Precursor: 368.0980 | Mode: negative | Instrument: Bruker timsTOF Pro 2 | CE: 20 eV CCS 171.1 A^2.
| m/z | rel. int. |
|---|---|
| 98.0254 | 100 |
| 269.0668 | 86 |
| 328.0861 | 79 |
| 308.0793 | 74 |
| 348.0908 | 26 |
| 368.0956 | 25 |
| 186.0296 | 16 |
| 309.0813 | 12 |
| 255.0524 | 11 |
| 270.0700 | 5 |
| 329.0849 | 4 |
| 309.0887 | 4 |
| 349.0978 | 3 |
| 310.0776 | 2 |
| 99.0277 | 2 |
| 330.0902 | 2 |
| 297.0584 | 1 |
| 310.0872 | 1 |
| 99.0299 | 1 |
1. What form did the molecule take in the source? [M-H]-
2. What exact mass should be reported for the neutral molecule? 369.1049
3. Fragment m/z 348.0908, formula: C15H12F2N5O3-
4. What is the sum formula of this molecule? C15H14F3N5O3
5. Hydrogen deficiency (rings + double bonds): 10
6. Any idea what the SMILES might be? O=C(CCN1C(=O)CCC1=O)NCc1nnc2ccc(C(F)(F)F)cn12
7. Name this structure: 3-(2,5-dioxopyrrolidin-1-yl)-N-{[6-(trifluoromethyl)-[1,2,4]triazolo[4,3-a]pyridin-3-yl]methyl}propanamide
